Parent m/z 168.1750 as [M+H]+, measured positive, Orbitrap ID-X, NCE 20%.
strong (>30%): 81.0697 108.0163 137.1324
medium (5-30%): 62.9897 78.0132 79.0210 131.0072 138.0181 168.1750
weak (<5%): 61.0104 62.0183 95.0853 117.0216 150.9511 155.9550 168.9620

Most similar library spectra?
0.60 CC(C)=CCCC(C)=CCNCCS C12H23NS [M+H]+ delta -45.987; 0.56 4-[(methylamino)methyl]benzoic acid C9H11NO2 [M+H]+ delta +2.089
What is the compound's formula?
C11H21N
Losses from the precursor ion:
CH5N (methylamine) to 137.1324
Can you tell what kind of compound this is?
Prenol lipids / Monoterpenoids
Biosynthetic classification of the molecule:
Terpenoids / Monoterpenoids / Camphane monoterpenoids
Structure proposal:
CNC1(C)C2CCC(C2)C1(C)C
Which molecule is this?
N,2,3,3-tetramethylbicyclo[2.2.1]heptan-2-amine
